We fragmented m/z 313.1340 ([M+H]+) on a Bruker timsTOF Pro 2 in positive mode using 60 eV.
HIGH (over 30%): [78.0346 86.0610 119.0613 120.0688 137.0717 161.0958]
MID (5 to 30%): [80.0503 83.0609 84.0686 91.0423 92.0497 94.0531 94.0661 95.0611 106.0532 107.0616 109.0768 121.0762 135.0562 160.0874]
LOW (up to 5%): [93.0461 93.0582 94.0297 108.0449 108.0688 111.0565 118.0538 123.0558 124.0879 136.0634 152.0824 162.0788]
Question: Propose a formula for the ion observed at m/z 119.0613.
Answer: C7H7N2+
Question: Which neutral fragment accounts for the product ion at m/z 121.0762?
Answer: C6H12N2O3S
Question: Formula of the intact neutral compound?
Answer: C13H20N4O3S
Question: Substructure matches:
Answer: amide; aniline nitrogen; sulfonamide; pyridine; pyrrolidine
Question: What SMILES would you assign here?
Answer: CC(=O)NCCNc1ccc(S(=O)(=O)N2CCCC2)cn1
